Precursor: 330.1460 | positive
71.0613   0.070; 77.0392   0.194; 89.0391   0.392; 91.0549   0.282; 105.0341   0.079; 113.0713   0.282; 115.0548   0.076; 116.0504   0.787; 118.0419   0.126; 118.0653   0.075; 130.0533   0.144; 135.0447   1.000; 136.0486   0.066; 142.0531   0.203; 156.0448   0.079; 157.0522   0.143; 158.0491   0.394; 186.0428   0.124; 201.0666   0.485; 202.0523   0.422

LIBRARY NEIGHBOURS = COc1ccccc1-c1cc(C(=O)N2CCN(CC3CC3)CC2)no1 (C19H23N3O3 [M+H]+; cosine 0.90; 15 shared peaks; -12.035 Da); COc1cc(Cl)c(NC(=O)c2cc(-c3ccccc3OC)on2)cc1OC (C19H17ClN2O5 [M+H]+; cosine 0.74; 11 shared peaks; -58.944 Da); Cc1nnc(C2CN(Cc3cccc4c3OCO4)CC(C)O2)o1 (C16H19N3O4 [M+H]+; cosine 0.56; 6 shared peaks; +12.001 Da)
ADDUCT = [M+H]+
CANDIDATE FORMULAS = C15H24FN3S2 (-2.6 ppm), C9H21ClFN7O3 (+2.7 ppm), C17H19N3O4 (+3.5 ppm), C8H18F3N9S (+8.9 ppm), C13H21FN5O2P (-9.0 ppm); 46 CHNOPSFCl formulas within 10 ppm
FORMULA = C17H19N3O4
FRAGMENTS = 202.0523 C11H8NO3+, 201.0666 C11H9N2O2+, 158.0491 C9H6N2O+, 142.0531 C9H6N2+, 116.0504 C8H6N+, 113.0713 C5H9N2O+, 91.0549 C7H7+, 89.0391 C7H5+
DIAGNOSTIC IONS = 77.0392 = phenyl
SMILES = COc1ccccc1-c1cc(C(=O)N2CCN(C(C)=O)CC2)no1
INSTRUMENT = Bruker timsTOF Pro 2
COLLISION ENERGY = 60 eV
